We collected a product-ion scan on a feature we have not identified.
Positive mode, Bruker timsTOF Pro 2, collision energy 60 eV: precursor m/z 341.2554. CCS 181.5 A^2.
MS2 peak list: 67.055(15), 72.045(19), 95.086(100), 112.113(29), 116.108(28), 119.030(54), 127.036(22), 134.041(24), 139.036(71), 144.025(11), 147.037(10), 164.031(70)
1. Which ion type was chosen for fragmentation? [M+H]+
2. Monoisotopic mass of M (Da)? 340.2474
3. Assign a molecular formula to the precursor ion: C17H33N4O3+
4. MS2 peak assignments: 72.045 C3H6NO+, 67.055 C5H7+
5. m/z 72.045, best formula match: C3H6NO+
6. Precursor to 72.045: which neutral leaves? C14H27N3O2
7. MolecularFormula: C17H32N4O3
8. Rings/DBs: 4
9. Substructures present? amide, tertiary amine, urea, morpholine
10. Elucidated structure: CC1(C)CN(C2(CNC(=O)CCNC(N)=O)CCCCC2)CCO1
